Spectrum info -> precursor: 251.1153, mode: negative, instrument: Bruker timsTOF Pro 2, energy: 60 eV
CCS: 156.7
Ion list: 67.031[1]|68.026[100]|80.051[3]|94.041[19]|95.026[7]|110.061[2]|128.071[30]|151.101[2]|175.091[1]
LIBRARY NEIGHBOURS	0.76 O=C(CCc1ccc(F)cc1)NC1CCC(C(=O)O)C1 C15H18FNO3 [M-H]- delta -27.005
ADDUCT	[M-H]-
CANDIDATE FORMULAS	C11H16N4O3 (+1.3 ppm), C11H24O2S2 (+3.2 ppm), C11H16F4N2 (-9.5 ppm); 11 CHNOPSFCl formulas within 10 ppm
FORMULA	C11H16N4O3
GROUPS	carboxylic acid, amide, piperidine
SMILES	C(C)(C(=O)N1CCCCC1C(=O)O)n1cncn1
